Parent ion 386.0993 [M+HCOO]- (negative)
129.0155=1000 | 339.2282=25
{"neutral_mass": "341.1010", "candidate_formulas": "C15H17F2N3O2S (+0.4 ppm), C7H19ClF3N7OS (-0.4 ppm), C9H20ClN7O3S (-7.6 ppm), C17H15F4NO2 (-8.2 ppm), C17H16ClN5O (-9.5 ppm); 78 CHNOPSFCl formulas within 10 ppm", "formula": "C15H17F2N3O2S", "precursor_ion": "C16H18F2N3O4S-", "fragments": "129.0155 C6H3F2O-", "groups": "urea; benzene ring; thiazole; aryl fluoride", "smiles": "Cc1nc(CNC(=O)NCCOc2ccc(F)cc2F)sc1C", "instrument": "Bruker timsTOF Pro 2", "collision_energy": "stepped 20/40/60 eV", "ccs": "193.4"}
